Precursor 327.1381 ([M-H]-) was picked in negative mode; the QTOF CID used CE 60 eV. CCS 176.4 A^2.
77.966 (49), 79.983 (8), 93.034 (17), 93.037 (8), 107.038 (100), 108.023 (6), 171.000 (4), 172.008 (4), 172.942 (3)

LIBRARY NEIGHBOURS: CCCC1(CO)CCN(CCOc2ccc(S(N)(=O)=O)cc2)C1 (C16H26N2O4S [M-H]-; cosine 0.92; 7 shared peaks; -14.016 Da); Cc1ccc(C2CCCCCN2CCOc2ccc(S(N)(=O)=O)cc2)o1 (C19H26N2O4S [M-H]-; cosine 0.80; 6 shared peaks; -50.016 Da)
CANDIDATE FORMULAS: C15H24N2O4S (-0.9 ppm), C14H22FN4O2P (-3.2 ppm), C13H23F3N2O2S (+6.5 ppm); 50 CHNOPSFCl formulas within 10 ppm
FORMULA: C15H24N2O4S
PRECURSOR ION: C15H23N2O4S-
FRAGMENTS: 172.008 C6H6NO3S-; 93.034 C6H5O-; 77.966 NO2S-
RDBE: 5
SMILES: O=S(N)(=O)c1ccc(OCCNC2(CCO)CCCC2)cc1
